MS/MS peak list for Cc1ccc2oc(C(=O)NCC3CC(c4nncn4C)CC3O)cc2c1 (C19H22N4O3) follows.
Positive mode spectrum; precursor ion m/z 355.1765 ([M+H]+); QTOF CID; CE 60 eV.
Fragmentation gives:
HIGH: 103.055 159.045
MID: 77.039 79.055 84.056 146.072 147.079 162.103
